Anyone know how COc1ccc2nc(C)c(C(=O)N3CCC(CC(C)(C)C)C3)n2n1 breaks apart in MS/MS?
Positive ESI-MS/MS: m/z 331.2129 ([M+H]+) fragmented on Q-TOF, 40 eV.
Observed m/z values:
Strong, > 30 %: m/z 331.213 [C18H27N4O2+], 162.067 [C8H8N3O+], 190.062 [C9H8N3O2+]
Medium, 5–30 %: m/z 161.036 [C8H5N2O2+], 177.090, 192.077 [C9H10N3O2+]
Weak, ≤ 5 %: m/z 109.040, 160.051 [C8H6N3O+], 150.067 [C7H8N3O+], 219.088 [C10H11N4O2+], 233.104 [C11H13N4O2+], 140.144 [C9H18N+]
